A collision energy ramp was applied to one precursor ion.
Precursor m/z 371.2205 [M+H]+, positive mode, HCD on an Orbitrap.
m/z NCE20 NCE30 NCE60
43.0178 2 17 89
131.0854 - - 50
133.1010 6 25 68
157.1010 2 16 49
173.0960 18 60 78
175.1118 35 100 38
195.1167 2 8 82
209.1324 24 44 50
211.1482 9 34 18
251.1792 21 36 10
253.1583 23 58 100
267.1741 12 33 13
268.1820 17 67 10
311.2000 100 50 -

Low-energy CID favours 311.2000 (C21H27O2+), whereas high-energy CID favours 253.1583 (C18H21O+).
Which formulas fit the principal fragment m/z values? 311.2000 C21H27O2+, 268.1820 C19H24O+, 267.1741 C19H23O+, 253.1583 C18H21O+, 251.1792 C19H23+, 211.1482 C16H19+, 209.1324 C16H17+, 195.1167 C15H15+
Molecular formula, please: C23H30O4
Identity: Nomegestrol acetate
Candidate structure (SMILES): CC(=O)OC1(C(C)=O)CCC2C3C=C(C)C4=CC(=O)CCC4C3CCC21C
